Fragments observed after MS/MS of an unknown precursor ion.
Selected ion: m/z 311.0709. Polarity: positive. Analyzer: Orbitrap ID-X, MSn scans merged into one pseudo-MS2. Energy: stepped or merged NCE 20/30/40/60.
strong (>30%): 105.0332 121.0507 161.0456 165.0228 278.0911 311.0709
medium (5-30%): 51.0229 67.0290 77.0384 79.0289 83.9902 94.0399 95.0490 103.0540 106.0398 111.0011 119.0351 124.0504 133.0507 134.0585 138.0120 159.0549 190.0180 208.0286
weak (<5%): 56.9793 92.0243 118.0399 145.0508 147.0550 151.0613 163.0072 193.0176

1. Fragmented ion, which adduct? [M+H]+
2. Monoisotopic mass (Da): 310.0637
3. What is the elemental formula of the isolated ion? C14H11N6OS+
4. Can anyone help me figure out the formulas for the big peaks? 165.0228 C6H5N4S+, 121.0507 C5H5N4+, 119.0351 C5H3N4+
5. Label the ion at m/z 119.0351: C5H3N4+
6. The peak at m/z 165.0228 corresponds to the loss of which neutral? C8H6N2O
7. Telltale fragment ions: 77.0384 = phenyl
8. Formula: C14H10N6OS
9. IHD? 13
10. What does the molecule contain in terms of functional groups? thioether, benzene ring, imidazole, pyrimidine
11. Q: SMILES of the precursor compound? c1ccc(-c2nnc(CSc3ncnc4nc[nH]c34)o2)cc1
